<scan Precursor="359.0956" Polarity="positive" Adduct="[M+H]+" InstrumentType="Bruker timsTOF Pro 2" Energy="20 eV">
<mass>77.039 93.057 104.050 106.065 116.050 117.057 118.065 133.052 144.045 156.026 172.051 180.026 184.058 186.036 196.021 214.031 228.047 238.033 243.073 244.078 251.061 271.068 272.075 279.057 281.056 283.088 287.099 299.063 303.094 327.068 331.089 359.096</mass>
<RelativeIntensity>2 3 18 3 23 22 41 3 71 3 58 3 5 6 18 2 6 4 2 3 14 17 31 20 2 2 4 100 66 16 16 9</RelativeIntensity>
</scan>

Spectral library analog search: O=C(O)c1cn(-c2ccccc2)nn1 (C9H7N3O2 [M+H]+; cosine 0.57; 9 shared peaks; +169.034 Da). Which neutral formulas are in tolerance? C12H21ClF5O2P (-1.3 ppm), C17H12F2N4O3 (+1.6 ppm), C11H22N2O7S2 (+4.1 ppm), C12H21ClF2N4S2 (+5.3 ppm); 127 CHNOPSFCl formulas within 10 ppm. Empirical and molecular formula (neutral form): C17H12F2N4O3. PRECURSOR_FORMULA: C17H13F2N4O3+. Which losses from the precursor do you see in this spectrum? CH4O (methanol) to 327.068. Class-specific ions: 77.039 = phenyl. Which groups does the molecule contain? ester; amide; methoxy; benzene ring; aryl fluoride. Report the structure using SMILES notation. COC(=O)c1cc(NC(=O)c2cn(-c3ccccc3)nn2)c(F)cc1F. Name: methyl 2,4-difluoro-5-(1-phenyl-1H-1,2,3-triazole-4-amido)benzoate.
